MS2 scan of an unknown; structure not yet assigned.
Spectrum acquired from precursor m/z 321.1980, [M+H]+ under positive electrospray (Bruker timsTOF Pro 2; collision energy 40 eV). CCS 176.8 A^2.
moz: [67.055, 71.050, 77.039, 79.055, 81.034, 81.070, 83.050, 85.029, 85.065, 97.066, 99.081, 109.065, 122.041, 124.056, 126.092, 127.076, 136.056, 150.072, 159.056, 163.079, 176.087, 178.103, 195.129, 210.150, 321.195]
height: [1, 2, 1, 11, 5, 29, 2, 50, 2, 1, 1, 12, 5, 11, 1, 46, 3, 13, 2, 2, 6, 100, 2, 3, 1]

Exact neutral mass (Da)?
320.1900
Molecular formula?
C18H25FN2O2
2D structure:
O=C(CCC1CCCO1)NC1CCN(c2cccc(F)c2)CC1
